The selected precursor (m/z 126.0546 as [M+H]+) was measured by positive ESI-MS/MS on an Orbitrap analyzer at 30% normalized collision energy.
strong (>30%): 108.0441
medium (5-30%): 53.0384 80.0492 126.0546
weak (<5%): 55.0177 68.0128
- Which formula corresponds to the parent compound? C6H7NO2
- What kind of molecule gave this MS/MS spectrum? Organoheterocyclic compounds > Pyridines and derivatives > Hydroxypyridines
- What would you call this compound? 6-(hydroxymethyl)pyridin-3-ol
- Molecular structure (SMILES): OCc1ccc(O)cn1
